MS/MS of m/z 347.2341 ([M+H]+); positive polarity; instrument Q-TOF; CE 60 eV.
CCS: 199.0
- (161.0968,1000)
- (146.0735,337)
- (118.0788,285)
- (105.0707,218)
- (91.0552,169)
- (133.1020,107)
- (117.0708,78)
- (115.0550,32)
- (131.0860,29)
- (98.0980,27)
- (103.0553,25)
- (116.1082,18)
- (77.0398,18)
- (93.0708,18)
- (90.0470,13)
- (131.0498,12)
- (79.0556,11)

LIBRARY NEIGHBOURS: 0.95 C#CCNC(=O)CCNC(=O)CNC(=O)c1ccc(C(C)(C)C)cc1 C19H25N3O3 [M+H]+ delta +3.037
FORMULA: C20H30N2O3
FRAGMENTS: 161.0968 C11H13O+; 146.0735 C10H10O+; 133.1020 C10H13+; 118.0788 C9H10+; 117.0708 C9H9+
SMILES: CC1CN(C(=O)CCNC(=O)c2ccc(C(C)(C)C)cc2)CC(C)O1
